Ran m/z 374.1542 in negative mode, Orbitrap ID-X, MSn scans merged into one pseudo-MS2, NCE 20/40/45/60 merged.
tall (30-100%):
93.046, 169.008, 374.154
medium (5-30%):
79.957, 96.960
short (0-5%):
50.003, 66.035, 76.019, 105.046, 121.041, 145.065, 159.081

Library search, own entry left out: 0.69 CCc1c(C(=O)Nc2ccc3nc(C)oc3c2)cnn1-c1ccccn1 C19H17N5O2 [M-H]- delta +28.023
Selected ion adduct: [M-H]-
Formulas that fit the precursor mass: C19H25N3O3S (-0.5 ppm), C11H29N5O5S2 (+1.2 ppm), C14H28F3N3OS2 (-3.0 ppm), C21H26ClNO3 (+3.6 ppm), C17H30NO4PS (-4.9 ppm); 42 CHNOPSFCl formulas within 5 ppm
Formula: C19H25N3O3S
Please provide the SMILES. CN(C)S(=O)(=O)c1ccc(NCC2(c3ccccc3)CCOCC2)nc1
